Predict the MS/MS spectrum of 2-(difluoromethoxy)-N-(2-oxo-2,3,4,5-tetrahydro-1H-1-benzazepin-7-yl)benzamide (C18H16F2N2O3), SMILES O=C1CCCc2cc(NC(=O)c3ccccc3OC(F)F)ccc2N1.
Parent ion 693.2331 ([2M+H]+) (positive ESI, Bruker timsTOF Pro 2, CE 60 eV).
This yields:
121.0290	76
169.0772	3
189.0818	6
207.0922	14	C14H11N2+
279.1143	4
307.1082	5	C18H15N2O3+
327.1144	38	C18H16FN2O3+
329.1101	32	C18H15F2N2O2+
347.1207	100	C18H17F2N2O3+
Ion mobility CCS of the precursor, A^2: 280.0
